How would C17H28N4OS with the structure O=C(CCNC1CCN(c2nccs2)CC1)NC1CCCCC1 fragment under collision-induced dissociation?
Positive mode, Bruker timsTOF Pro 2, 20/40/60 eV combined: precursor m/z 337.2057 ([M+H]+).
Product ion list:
70.0655; 147 C4H8N+ / 86.0063; 45 C3H4NS+ / 113.0178; 654 C4H5N2S+ / 127.0335; 236 C5H7N2S+ / 139.0335; 125 C6H7N2S+ / 142.1233; 66 C8H16NO+ / 155.0646; 62 C7H11N2S+ / 167.0646; 280 C8H11N2S+ / 183.1499; 58 C10H19N2O+ / 196.0911; 182 C9H14N3S+ / 337.2064; 1000 C17H29N4OS+
Ion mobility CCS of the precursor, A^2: 183.9
